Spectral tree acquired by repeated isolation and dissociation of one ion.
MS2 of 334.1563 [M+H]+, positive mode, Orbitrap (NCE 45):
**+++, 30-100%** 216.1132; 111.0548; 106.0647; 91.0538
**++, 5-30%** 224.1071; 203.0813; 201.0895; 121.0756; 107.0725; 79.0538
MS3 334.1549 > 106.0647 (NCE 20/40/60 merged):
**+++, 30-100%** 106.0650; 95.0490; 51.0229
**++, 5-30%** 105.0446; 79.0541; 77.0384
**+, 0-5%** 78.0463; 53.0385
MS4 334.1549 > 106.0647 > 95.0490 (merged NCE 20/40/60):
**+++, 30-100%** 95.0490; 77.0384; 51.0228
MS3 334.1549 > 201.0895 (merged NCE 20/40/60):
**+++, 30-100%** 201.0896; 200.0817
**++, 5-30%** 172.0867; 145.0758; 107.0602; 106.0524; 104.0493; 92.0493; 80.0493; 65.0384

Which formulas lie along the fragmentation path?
C20H20N3O2+ -(C13H12N2O2)-> C7H8N+
C20H20N3O2+ -(C9H9O)-> C11H11N3O+
{"formula": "C20H19N3O2", "smiles": "Cc1ccc(Oc2ccc(N(C)C(=O)Cc3ccccc3)cc2)nn1"}
